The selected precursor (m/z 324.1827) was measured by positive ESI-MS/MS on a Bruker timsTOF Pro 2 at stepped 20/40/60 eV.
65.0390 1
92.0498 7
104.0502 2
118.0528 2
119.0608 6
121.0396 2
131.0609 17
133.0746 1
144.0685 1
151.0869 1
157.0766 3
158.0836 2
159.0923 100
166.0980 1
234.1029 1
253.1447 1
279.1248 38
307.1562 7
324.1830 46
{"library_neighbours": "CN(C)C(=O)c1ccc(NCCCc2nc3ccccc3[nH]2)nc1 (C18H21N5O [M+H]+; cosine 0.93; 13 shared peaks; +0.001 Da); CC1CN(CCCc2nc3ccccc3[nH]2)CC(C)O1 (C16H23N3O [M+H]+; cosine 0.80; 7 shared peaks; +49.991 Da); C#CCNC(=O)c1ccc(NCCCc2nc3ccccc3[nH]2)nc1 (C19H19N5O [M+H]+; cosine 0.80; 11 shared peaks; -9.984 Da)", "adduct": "[M+H]+", "formula": "C18H21N5O", "smiles": "CCNC(=O)c1ccc(NCCCc2nc3ccccc3[nH]2)nc1"}
